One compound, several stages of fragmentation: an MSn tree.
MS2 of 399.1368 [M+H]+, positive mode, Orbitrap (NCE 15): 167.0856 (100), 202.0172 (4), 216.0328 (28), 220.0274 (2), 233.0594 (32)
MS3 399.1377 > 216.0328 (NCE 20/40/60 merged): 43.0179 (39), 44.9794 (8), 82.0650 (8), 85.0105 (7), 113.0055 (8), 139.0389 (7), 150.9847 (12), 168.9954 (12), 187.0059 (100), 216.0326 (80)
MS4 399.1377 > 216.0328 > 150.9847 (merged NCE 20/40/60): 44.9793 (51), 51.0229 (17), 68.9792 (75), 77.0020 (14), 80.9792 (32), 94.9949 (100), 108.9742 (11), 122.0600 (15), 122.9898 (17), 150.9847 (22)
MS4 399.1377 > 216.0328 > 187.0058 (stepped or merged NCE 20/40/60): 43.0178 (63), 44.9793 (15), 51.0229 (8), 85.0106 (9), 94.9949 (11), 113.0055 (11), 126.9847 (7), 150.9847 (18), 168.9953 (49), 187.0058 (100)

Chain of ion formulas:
C21H23N2O4S+ -(C13H13N)-> C8H10NO4S+ -(CH7NO2)-> C7H3O2S+
C21H23N2O4S+ -(C13H13N)-> C8H10NO4S+ -(CH3N)-> C7H7O4S+
Question: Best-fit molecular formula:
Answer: C21H22N2O4S
Question: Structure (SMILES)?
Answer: Cc1oc(C)c(S(N)(=O)=O)c1C(=O)N(C)Cc1ccccc1-c1ccccc1
